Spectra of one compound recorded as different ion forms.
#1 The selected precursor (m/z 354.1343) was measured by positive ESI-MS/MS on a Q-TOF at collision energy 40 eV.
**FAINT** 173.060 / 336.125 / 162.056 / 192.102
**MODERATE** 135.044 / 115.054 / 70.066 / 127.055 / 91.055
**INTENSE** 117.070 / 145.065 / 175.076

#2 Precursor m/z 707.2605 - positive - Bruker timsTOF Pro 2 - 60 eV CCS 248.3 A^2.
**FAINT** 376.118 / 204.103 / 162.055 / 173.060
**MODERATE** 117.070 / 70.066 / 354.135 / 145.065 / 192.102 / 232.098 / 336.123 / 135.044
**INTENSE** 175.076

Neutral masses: 353.1270 from 354.1343 as [M+H]+, 353.1266 from 707.2605 as [2M+H]+.
Question: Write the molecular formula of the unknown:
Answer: C20H19NO5
Question: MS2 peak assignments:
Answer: from the [2M+H]+ precursor, 354.135 C20H20NO5+, 175.076 C11H11O2+, 145.065 C10H9O+, 117.070 C9H9+, 70.066 C4H8N+
Question: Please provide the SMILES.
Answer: O=C(O)c1cccc(CC(=O)N2CCCC2c2ccc3c(c2)OCO3)c1
